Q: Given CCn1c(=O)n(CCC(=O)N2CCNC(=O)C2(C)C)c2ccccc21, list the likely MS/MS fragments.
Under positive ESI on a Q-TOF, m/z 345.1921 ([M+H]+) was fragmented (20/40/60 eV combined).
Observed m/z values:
Major: 175.0878 217.0978
Moderate: 119.0612 147.0560 345.1930 163.0879
Minor: 147.0925
